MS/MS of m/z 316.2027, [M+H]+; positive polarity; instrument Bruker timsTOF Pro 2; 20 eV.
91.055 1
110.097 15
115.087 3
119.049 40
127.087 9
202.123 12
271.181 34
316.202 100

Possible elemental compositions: C13H28F3N3S (-0.6 ppm), C18H25N3O2 (+2.4 ppm), C13H25F4N3O (+6.5 ppm); 18 CHNOPSFCl formulas within 10 ppm. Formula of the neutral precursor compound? C18H25N3O2. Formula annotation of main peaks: 271.181 C17H23N2O+, 202.123 C13H16NO+, 127.087 C6H11N2O+, 119.049 C8H7O+, 110.097 C7H12N+. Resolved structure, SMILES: Cc1ccccc1C(=O)N1CCC(N2CCCC2C(N)=O)CC1. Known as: 1-[1-(2-methylbenzoyl)piperidin-4-yl]pyrrolidine-2-carboxamide.
